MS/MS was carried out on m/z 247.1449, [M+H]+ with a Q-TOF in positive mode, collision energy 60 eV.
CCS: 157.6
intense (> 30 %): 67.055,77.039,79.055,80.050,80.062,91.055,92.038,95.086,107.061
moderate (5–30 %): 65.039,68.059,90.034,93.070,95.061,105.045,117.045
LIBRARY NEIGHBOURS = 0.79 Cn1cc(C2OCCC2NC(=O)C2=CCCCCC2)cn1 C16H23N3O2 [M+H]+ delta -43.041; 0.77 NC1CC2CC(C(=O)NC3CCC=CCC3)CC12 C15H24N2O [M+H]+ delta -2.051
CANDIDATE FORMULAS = C11H19FN2O3 (-1.4 ppm), C14H18N2O2 (+3.2 ppm), C7H15FN8O (+9.5 ppm); 8 CHNOPSFCl formulas within 10 ppm
FORMULA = C14H18N2O2
FRAGMENTS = 107.061 C6H7N2+, 95.086 C7H11+, 92.038 C5H4N2+, 91.055 C7H7+, 80.050 C5H6N+, 79.055 C6H7+, 77.039 C6H5+, 67.055 C5H7+
GROUPS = amide, pyridine
SMILES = C=CCC1(C(=O)Nc2ccc(C)nc2O)CCC1
